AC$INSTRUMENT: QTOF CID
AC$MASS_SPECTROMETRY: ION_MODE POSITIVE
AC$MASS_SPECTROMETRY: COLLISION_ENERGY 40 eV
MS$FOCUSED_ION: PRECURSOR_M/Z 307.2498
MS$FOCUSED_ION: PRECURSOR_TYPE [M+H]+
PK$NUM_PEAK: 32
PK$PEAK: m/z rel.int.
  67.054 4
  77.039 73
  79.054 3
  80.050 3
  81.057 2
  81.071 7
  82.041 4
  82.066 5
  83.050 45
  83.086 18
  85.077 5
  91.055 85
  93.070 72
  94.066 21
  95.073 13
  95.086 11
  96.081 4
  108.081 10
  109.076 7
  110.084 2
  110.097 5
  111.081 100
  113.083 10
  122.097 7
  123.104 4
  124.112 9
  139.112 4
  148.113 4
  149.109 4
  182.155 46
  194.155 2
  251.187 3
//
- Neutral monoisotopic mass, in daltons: 306.2420
- Deduce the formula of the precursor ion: C17H31N4O+
- Label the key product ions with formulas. 182.155 C11H20NO+, 111.081 C7H11O+, 93.070 C7H9+, 91.055 C7H7+, 77.039 C6H5+
- Which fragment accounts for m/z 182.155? C11H20NO+
- If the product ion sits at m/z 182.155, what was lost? C6H11N3
- What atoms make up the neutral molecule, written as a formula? C17H30N4O
- What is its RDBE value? 5
- Anyone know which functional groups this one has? tertiary amine
- 2D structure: CCOC1CC(N(C)Cc2cn(C(C)(C)C)nn2)C12CCC2
